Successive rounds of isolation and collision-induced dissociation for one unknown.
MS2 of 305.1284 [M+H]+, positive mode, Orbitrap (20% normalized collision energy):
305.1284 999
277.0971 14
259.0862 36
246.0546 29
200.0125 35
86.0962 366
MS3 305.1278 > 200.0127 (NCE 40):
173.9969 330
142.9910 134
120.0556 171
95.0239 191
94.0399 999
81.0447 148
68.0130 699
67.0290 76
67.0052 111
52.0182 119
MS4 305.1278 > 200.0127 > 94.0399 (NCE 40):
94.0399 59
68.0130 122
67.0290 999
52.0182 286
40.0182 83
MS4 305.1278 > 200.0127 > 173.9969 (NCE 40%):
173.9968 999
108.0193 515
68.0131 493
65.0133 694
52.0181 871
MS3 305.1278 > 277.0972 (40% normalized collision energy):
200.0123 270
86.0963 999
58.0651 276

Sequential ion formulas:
C11H21N4O4S+ -(C5H15NO)-> C6H6N3O3S+ -(C2H2)-> C4H4N3O3S+
C11H21N4O4S+ -(C2H4)-> C9H17N4O4S+
Q: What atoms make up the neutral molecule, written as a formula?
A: C11H20N4O4S
Q: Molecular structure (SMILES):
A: CCOC(=O)c1cn[nH]c1S(=O)(=O)NCCN(C)CC
